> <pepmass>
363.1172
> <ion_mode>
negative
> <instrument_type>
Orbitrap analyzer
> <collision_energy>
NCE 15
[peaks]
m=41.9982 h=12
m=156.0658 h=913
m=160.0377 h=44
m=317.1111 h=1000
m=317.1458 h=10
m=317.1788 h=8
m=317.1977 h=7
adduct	[M+HCOO]-
formula	C14H17F3N2O3
fragments	317.1111 C14H16F3N2O3-, 160.0377 C7H5F3N-, 156.0658 C7H10NO3-
smiles	O=C(NCC1(O)CCOCC1)Nc1ccccc1C(F)(F)F
